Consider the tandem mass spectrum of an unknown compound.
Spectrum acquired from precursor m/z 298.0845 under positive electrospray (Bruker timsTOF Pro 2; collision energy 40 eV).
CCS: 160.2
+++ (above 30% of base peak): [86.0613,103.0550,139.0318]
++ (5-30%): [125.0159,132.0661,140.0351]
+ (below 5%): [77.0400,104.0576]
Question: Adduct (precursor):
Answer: [M+H]+
Question: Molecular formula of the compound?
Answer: C14H16ClNO4
Question: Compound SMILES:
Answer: O=C(O)C1CN(C(=O)CCc2ccccc2Cl)CCO1
